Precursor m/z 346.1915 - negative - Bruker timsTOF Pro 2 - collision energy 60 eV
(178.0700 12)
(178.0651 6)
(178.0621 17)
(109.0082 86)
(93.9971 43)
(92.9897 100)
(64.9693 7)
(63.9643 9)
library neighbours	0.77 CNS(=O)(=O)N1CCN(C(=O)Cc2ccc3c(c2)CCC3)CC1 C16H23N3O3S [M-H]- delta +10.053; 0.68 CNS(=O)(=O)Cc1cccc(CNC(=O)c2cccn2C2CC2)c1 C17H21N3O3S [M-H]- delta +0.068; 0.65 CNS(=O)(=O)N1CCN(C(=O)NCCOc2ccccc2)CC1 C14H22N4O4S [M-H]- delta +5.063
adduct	[M-H]-
formula	C14H29N5O3S
smiles	CNS(=O)(=O)N1CCN(C(=O)NCCN2CCC(C)CC2)CC1
name	N-[2-(4-methylpiperidin-1-yl)ethyl]-4-(methylsulfamoyl)piperazine-1-carboxamide
